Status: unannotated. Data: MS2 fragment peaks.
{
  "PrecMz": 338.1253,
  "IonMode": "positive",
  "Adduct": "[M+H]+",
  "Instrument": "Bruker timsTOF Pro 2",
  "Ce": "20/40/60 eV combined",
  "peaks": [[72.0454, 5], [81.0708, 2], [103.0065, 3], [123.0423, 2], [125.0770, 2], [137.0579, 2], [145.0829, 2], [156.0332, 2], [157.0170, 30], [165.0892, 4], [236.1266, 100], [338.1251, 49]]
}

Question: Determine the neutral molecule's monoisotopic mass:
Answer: 337.1169
Question: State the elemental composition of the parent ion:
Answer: C14H20ClF3N3O+
Question: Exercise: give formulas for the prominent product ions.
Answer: 236.1266 C11H17F3NO+; 165.0892 C8H12F3+; 157.0170 C6H6ClN2O+; 72.0454 C3H6NO+
Question: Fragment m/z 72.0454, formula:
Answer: C3H6NO+
Question: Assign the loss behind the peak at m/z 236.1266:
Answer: C3H3ClN2
Question: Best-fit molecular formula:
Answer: C14H19ClF3N3O
Question: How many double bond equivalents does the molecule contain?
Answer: 5
Question: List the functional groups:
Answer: amide, pyrazole, trifluoromethyl, aryl chloride
Question: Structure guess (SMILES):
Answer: O=C(CCn1cc(Cl)cn1)NC1CCCCC1CC(F)(F)F
